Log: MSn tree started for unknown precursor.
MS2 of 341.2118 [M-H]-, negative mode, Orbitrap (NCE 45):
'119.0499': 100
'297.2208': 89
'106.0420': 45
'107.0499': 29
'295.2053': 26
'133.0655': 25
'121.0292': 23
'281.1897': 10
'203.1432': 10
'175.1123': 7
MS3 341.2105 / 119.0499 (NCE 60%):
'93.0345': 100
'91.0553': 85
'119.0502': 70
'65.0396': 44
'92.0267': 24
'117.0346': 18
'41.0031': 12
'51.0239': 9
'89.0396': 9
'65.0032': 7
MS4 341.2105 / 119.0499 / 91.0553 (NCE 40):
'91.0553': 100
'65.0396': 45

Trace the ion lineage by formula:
C22H29O3-, minus C14H22O2 gives C8H7O-, minus CO gives C7H7-
1. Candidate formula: C22H30O3
2. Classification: Benzene and substituted derivatives / Benzoic acids and derivatives
3. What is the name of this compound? 2-Hydroxy-6-pentadeca-8,11,14-trienylbenzoic acid
4. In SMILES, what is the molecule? C=CCC=CCC=CCCCCCCCc1cccc(O)c1C(=O)O
5. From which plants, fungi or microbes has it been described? Anacardium occidentale
